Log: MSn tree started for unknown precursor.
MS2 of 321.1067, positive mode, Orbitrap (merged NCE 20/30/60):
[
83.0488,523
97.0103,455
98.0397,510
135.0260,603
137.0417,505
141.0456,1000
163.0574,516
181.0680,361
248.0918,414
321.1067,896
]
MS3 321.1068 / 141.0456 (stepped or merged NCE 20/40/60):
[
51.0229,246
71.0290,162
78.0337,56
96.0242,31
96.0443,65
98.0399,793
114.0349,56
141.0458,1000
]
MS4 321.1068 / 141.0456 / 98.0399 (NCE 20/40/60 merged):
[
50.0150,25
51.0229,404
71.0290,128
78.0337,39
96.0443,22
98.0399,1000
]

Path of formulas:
C16H18FN2O2S+, minus C10H12OS gives C6H6FN2O+, minus CHNO gives C5H5FN+
adduct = [M+H]+
formula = C16H17FN2O2S
smiles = O=C(NC(c1cccs1)C1CCOCC1)c1cncc(F)c1
